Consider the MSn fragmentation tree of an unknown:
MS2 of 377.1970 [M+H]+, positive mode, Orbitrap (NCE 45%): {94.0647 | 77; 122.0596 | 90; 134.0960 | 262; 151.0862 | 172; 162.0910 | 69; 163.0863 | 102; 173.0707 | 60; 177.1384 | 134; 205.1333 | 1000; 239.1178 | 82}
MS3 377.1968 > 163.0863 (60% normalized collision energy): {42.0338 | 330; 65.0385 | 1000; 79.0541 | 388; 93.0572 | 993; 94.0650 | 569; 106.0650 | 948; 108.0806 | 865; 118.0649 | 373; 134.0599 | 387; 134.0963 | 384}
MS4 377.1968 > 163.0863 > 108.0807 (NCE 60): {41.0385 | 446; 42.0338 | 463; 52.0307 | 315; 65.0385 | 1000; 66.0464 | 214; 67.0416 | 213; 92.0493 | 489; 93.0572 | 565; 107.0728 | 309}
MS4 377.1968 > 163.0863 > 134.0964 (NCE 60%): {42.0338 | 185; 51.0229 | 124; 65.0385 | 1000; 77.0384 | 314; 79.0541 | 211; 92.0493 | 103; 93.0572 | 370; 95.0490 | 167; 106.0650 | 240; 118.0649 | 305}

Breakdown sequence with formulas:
C22H25N4O2+ -(C13H14N2O)-> C9H11N2O+ -(C2HNO)-> C7H10N+
FORMULA: C22H24N4O2
SMILES: Cn1ccc(CN2CCC(n3nc(-c4ccccc4)ccc3=O)CC2)cc1=O
